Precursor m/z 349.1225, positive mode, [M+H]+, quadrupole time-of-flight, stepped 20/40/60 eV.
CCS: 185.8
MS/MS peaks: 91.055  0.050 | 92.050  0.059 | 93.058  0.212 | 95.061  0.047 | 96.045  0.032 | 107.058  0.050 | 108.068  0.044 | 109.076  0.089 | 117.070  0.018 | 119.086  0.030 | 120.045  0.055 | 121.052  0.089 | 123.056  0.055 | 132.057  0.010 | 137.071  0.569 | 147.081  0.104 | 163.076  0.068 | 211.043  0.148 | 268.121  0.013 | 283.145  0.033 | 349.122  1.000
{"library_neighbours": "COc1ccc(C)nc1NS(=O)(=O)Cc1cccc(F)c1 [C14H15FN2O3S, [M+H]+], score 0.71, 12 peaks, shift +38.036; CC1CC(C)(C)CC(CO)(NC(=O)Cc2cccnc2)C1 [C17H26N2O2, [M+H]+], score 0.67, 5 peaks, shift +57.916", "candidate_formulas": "C17H20N2O4S (+2.4 ppm), C13H19F2N4O3P (-3.0 ppm), C20H16F4O (+4.3 ppm), C13H24F3O3PS (+4.7 ppm); 94 CHNOPSFCl formulas within 10 ppm", "formula": "C17H20N2O4S", "fragments": "211.043 C10H11O3S+; 137.071 C7H9N2O+; 93.058 C6H7N+", "diagnostic_ions": "91.055 = benzyl/tropylium", "smiles": "COc1ccc(C)nc1NS(=O)(=O)c1ccc2c(c1)CC(C)(C)O2"}
